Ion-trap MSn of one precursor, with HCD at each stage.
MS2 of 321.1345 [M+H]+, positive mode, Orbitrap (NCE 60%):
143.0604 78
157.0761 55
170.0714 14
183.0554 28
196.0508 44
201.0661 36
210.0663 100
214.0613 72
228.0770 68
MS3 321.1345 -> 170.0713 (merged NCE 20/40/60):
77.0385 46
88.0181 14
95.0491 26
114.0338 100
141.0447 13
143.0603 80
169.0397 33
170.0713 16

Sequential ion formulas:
C18H17N4O2+ -(C8H9NO2)-> C10H8N3+
Elemental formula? C18H16N4O2
What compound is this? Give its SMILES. Cc1ccc(NC(=O)c2[nH]cnc2C(=O)Nc2ccccc2)cc1
